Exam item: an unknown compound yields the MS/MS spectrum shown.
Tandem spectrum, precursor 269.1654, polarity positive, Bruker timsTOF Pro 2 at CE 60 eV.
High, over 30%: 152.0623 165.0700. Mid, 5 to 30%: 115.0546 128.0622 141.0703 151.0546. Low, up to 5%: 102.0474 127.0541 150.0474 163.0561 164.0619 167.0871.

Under [M+H]+, neutral M equals 269.1654 - 1.0073 = 268.1581 Da.
The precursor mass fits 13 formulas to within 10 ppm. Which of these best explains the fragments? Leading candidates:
C17H20N2O +2.1 ppm, 98%
C9H24N4O3S +4.5 ppm, 83%
C10H17FN8 +7.8 ppm, 96%
Looks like C17H20N2O is the answer: fragments fit, +2.1 ppm, RDBE 9.
What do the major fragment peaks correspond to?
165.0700 C13H9+, loss of C4H12N2O
152.0623 C12H8+, loss of C5H13N2O
151.0546 C12H7+, loss of C5H14N2O
141.0703 C11H9+, loss of C6H12N2O
128.0622 C10H8+, loss of C7H13N2O
The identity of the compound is CN(C)CC(=O)NC1CC1c1cccc2ccccc12, formula C17H20N2O.
